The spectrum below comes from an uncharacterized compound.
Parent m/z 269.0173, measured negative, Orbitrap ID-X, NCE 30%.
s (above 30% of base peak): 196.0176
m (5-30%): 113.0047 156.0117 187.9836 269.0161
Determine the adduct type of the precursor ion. [M-H]-. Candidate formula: C9H10N4O2S2. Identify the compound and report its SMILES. c1(N)ccc(S(=O)(=O)Nc2nnc(C)s2)cc1. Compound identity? sulfamethizole.
